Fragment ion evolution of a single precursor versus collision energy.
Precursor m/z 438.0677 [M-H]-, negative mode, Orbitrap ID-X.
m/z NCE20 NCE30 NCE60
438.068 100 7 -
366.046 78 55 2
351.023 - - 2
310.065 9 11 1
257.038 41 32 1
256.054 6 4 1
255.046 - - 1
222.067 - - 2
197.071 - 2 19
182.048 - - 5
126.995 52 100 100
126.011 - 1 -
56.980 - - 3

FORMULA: C22H18ClN3O3S
NAME: 2-(3-chlorophenoxy)-N-(6-methyl-5-oxo-5,6-dihydropyrido[2,3-b][1,5]benzothiazepin-9-yl)propanamide
SMILES: CC(Oc1cccc(Cl)c1)C(=O)Nc1ccc2c(c1)Sc1ncccc1C(=O)N2C
